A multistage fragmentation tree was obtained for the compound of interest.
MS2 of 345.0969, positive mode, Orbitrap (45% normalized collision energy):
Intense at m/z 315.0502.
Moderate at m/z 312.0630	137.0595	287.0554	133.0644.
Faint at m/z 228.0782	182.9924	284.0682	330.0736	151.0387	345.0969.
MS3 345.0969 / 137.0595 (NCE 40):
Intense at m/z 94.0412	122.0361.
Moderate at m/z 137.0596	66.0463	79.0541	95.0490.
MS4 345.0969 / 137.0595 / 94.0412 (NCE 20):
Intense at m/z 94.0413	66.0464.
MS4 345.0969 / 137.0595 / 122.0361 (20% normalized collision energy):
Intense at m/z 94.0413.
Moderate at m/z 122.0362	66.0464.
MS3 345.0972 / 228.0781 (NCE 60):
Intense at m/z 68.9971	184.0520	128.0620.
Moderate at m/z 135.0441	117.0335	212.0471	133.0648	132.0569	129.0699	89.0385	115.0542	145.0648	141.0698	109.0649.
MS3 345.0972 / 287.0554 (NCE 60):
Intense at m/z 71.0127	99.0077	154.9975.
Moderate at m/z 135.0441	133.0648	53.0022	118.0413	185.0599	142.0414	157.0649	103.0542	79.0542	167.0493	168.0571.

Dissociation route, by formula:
C18H17O7+, minus C3H6O gives C15H11O6+
1. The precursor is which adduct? [M+H]+
2. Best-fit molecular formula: C18H16O7
3. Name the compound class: O-methylated flavonoids
4. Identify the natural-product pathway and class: Shikimates and Phenylpropanoids; Flavonoids; Flavones
5. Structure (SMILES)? COc1ccc(-c2cc(=O)c3c(O)c(OC)c(O)c(OC)c3o2)cc1
6. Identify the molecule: Nevadensin
